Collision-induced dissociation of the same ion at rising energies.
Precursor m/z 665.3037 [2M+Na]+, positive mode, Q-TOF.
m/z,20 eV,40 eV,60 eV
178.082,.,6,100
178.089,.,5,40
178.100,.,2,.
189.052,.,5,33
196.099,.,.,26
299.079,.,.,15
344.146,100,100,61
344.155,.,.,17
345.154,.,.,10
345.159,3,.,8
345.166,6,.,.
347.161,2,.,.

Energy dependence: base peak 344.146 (C17H23NNaO5+) at low CE -> 178.082 (C8H13NNaO2+) at high CE.
{"formula": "C17H23NO5", "smiles": "COc1ccc(CC(=O)N(CCC(=O)O)C2CCOCC2)cc1"}
